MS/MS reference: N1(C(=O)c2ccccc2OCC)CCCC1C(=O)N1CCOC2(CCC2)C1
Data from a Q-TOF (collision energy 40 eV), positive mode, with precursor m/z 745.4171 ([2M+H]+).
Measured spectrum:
- 103.0550; 197 <C8H7+>
- 122.0684; 136
- 149.0608; 307 <C9H9O2+>
- 218.1175; 562 <C13H16NO2+>
- 246.1129; 999 <C14H16NO3+>
Ion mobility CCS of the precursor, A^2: 274.0
